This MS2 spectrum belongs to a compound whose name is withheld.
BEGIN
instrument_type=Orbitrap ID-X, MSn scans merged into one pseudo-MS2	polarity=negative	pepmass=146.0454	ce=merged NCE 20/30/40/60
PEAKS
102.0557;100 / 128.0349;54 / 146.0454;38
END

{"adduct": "[M-H]-", "neutral_mass": "147.0532", "precursor_ion": "C5H8NO4-", "fragments": "128.0349 C5H6NO3-, 102.0557 C4H8NO2-", "neutral_losses": "H2O (water) to 128.0349; CO2 (carbon dioxide) to 102.0557", "formula": "C5H9NO4", "rdbe": "2", "class": "Amino acids, peptides, and analogues", "np_class": "Amino acids and Peptides; Small peptides; Aminoacids", "groups": "carboxylic acid; primary amine", "smiles": "NC(CCC(=O)O)C(=O)O", "reported_from": "Caenorhabditis elegans, Pisum sativum, Escherichia coli, Vicia faba, among others"}
